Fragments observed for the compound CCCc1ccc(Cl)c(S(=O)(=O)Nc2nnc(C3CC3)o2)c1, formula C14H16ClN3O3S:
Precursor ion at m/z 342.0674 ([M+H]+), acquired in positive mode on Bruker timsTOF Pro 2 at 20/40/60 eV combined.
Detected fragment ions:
MZ,Relative,ion
81.045,2,C4H5N2+
89.039,8,C7H5+
91.055,26,C7H7+
99.000,5,
103.055,3,C8H7+
115.055,54,C9H7+
117.070,38,C9H9+
124.051,3,C5H6N3O+
125.016,95,C7H6Cl+
125.059,4,
138.024,2,
151.032,3,C9H8Cl+
153.047,19,C9H10Cl+
181.053,47,
217.009,39,C9H10ClO2S+
342.068,100,C14H17ClN3O3S+
CCS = 178.9
